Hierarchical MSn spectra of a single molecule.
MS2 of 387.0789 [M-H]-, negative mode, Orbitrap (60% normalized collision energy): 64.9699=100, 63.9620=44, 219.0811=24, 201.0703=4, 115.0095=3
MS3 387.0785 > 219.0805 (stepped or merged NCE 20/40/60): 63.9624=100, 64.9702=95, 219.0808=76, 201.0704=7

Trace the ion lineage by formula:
C16H20ClN2O5S- -(C8H5ClO2)-> C8H15N2O3S-
Formula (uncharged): C16H21ClN2O5S. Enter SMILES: Cc1c(Cl)cc(C(=O)O)cc1S(=O)(=O)NCC1(N2CCOCC2)CC1.
